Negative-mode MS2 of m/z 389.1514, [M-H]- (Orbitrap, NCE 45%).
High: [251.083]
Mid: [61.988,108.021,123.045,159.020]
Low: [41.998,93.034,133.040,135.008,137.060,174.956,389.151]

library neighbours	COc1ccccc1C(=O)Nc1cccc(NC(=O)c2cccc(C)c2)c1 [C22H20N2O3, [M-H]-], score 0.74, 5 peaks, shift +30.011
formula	C23H22N2O4
precursor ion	C23H21N2O4-
diagnostic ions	41.998 = cyanate
rdbe	14
smiles	COc1cccc(OC)c1C(=O)Nc1cccc(NC(=O)c2ccccc2C)c1
name	2,6-dimethoxy-N-{3-[(2-methylbenzoyl)amino]phenyl}benzamide
